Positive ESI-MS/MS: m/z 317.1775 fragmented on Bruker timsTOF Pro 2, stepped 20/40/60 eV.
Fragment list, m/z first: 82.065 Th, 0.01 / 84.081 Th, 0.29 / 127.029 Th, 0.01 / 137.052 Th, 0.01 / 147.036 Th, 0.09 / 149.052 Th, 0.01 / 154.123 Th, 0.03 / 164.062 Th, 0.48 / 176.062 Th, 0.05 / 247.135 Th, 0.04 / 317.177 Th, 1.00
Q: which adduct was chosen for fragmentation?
[M+H]+
Calc. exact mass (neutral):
316.1699
Characteristic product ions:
84.081 = tetrahydropyridinium (piperidine type)
Which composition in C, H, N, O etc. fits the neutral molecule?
C17H21FN4O
Annotation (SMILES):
CC(C)C(=O)N1CCC(Nc2ncnc3cccc(F)c23)CC1
